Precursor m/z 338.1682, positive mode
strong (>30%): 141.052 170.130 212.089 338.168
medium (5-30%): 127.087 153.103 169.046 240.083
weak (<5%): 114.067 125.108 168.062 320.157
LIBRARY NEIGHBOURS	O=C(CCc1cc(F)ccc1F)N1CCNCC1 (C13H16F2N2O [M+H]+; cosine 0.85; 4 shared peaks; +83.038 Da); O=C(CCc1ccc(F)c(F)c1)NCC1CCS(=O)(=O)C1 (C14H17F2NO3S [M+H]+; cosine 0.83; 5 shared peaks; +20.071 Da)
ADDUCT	[M+H]+
CANDIDATE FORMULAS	C10H21F2N9S (+0.2 ppm), C17H21F2N3O2 (+2.2 ppm), C11H23N5O7 (+3.5 ppm), C17H24FN3OS (-4.4 ppm), C12H24FN5O3S (+7.5 ppm); 36 CHNOPSFCl formulas within 10 ppm
FORMULA	C17H21F2N3O2
GROUPS	amide, benzene ring, aryl fluoride
SMILES	CC(NC(=O)CCc1cccc(F)c1F)c1nc(C(C)(C)C)no1
NAME	N-[1-(3-tert-butyl-1,2,4-oxadiazol-5-yl)ethyl]-3-(2,3-difluorophenyl)propanamide
INSTRUMENT	Bruker timsTOF Pro 2
COLLISION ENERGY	20 eV
CCS	171.3
